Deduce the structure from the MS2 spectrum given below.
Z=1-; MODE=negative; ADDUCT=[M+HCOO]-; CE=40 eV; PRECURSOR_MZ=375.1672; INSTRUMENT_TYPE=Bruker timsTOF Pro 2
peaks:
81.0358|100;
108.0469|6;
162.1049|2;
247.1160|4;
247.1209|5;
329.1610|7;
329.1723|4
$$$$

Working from [M+HCOO]-: M = 375.1672 - 44.9982 = 330.1690 Da.
Elemental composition C17H22N4O3 (-0.6 ppm, RDBE 9), picked from 39 formulas within 10 ppm.
My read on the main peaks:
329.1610 C17H21N4O3-, loss of formic acid from the adduct (CH2O2)
247.1209 C12H15N4O2-, loss of C6H8O3
108.0469 C6H6NO-, loss of C12H17N3O4
81.0358 C5H5O-, loss of C13H18N4O4
These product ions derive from CN1C(=O)CCC(CNC(=O)Cc2ccco2)C1c1nccn1C, molecular formula C17H22N4O3.
